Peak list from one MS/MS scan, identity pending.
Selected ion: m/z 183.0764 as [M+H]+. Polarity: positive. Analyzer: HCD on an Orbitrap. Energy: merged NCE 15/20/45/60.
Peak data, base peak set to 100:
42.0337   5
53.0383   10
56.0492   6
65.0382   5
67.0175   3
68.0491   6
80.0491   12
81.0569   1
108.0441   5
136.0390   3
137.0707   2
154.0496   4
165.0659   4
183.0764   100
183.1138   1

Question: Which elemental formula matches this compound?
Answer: C8H10N2O3
Question: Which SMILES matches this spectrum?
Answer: Cc1nn(C)c(=O)c(C(=O)O)c1C
Question: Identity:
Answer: 2,5,6-trimethyl-3-oxo-2,3-dihydropyridazine-4-carboxylic acid
